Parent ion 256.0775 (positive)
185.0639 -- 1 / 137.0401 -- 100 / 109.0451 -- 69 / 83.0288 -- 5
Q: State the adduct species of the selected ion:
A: [M+H-NH3]+
Q: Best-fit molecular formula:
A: C15H13FN2O2
Q: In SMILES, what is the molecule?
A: N(C(=O)c1cccc(F)c1C)c1cccc(C(N)=O)c1
Q: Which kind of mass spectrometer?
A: Bruker timsTOF Pro 2
Q: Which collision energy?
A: 40 eV
Q: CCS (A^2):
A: 159.1
